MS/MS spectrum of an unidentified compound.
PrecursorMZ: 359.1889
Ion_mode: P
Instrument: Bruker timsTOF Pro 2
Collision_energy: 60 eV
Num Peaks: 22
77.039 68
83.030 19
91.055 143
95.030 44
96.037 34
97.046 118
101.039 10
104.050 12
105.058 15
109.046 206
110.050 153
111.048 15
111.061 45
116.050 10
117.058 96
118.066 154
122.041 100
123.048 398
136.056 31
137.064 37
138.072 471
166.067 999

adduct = [M+H]+
neutral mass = 358.1805
diagnostic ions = 109.046 = fluorobenzyl
formula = C19H23FN4O2
groups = amide; aniline nitrogen; benzene ring; pyridine; morpholine; aryl fluoride
smiles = CN(C)c1ccc(C(=O)NCc2cccc(N3CCOCC3)n2)cc1F
